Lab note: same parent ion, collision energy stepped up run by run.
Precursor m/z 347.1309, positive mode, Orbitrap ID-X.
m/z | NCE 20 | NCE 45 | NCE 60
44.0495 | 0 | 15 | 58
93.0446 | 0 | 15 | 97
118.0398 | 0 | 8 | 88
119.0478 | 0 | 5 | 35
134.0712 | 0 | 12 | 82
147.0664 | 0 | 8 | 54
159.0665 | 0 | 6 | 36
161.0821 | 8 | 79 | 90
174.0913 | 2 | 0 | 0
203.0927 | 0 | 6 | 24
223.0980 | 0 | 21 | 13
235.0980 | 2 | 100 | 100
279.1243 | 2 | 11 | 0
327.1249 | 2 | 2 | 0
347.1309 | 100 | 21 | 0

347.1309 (C17H17F2N4O2+) is most intense at low collision energy but is overtaken by 235.0980 (C14H11N4+) at high collision energy.
- Precursor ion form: [M+H]+
- Main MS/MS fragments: 279.1243 C16H15N4O+; 235.0980 C14H11N4+; 223.0980 C13H11N4+; 203.0927 C10H11N4O+; 161.0821 C8H9N4+; 159.0665 C8H7N4+; 147.0664 C7H7N4+; 119.0478 C6H5N3+
- Molecular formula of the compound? C17H16F2N4O2
- Structure, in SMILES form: FC(F)Oc1cccc(C2CN(c3ncnc4[nH]ccc34)CCO2)c1
- Identify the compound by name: 2-[3-(difluoromethoxy)phenyl]-4-{7H-pyrrolo[2,3-d]pyrimidin-4-yl}morpholine
